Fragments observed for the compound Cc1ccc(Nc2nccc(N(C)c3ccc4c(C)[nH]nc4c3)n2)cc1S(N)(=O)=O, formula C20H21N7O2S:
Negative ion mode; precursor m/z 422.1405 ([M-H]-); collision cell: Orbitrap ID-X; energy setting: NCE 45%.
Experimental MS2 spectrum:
STRONG (over 30%)	224.0491	422.1386 [C20H20N7O2S-]
MEDIUM (5 to 30%)	406.1086 [C19H16N7O2S-]	79.9807 [H2NO2S-]	342.1462	210.0338	358.1764	78.9730 [HNO2S-]
